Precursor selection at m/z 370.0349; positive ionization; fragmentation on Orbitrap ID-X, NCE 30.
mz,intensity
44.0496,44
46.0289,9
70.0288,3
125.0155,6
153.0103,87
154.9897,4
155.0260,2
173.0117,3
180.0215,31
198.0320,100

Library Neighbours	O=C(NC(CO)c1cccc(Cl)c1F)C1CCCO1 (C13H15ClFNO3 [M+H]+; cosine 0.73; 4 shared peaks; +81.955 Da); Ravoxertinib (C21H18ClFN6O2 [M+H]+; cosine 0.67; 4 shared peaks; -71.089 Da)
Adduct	[M+H]+
Candidate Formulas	C10H12FN3O9S (-0.6 ppm), C15H13Cl2N3O4 (-1.9 ppm), C15H8FN7S2 (+2.6 ppm), C16H7F4NO5 (+4.3 ppm); 78 CHNOPSFCl formulas within 5 ppm
Formula	C15H13Cl2N3O4
Precursor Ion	C15H14Cl2N3O4+
Fragments	198.0320 C9H9ClNO2+, 180.0215 C9H7ClNO+, 154.9897 C7H4ClO2+, 153.0103 C8H6ClO+, 125.0155 C7H6Cl+, 46.0289 CH4NO+, 44.0496 C2H6N+
Diagnostic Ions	125.0155 = chlorobenzyl
Groups	amide; primary amine; nitro; benzene ring; aryl chloride
Smiles	O=C(Nc1ccc([N+](=O)[O-])cc1Cl)c1cc(Cl)ccc1OCCN
